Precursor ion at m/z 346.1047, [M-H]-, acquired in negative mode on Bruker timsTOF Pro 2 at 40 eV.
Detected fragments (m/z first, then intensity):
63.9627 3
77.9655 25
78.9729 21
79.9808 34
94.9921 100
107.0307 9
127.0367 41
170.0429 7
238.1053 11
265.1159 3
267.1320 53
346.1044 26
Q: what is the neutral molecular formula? C14H19F2N3O3S
Which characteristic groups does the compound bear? amide, sulfonamide, benzene ring, piperidine
Elucidated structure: NS(=O)(=O)NCC1CCCN(C(=O)c2ccc(C(F)F)cc2)C1
